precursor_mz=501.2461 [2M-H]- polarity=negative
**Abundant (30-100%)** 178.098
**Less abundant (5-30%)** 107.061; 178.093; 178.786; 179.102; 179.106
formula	C12H17N3O3
groups	carboxylic acid; amide; pyrazole
smiles	CCN(CCC(=O)O)C(=O)c1cc(C2CC2)[nH]n1
name	3-[1-(5-cyclopropyl-1H-pyrazol-3-yl)-N-ethylformamido]propanoic acid
instrument	Bruker timsTOF Pro 2
collision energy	60 eV
ccs	226.4
